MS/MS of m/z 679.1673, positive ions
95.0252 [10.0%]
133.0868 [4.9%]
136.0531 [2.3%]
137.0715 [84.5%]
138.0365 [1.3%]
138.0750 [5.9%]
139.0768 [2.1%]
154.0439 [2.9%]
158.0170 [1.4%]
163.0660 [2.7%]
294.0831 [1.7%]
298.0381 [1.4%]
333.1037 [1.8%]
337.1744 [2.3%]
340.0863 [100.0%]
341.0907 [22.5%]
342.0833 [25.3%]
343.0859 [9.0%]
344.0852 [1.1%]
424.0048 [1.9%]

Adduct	[2M+H]+
Formula	C15H15ClFN3O3
Precursor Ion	C30H31Cl2F2N6O6+
Groups	carboxylic acid; amide; benzene ring; pyrazole; aryl fluoride; aryl chloride
Smiles	CCCn1cc(C(=O)NC(C(=O)O)c2ccc(Cl)c(F)c2)cn1
Instrument	Bruker timsTOF Pro 2
Collision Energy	40 eV
Ccs	254.1
